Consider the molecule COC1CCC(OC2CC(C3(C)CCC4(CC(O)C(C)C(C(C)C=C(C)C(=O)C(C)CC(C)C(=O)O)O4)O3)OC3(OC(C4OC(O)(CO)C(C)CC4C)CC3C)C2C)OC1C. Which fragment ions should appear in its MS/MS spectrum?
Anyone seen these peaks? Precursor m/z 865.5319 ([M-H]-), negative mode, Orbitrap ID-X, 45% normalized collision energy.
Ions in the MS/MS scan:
strong (>30%): 251.1643 137.0968 73.0291
medium (5-30%): 171.1022 135.0812 111.0812 87.0447 85.0291
